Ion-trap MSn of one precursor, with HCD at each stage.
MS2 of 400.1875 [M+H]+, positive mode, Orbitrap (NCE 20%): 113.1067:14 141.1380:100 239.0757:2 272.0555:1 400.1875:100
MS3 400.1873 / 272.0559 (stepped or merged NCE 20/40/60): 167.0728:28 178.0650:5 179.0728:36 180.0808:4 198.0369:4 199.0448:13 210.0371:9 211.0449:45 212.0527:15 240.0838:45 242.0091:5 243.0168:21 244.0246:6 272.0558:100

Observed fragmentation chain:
C22H30N3S2+, minus C7H16N2 gives C15H14NS2+
Neutral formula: C22H29N3S2
Class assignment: Benzothiazines / Phenothiazines
Best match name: thiethylperazine
Candidate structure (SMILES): CCSc1ccc2c(c1)N(CCCN1CCN(C)CC1)c1ccccc1S2
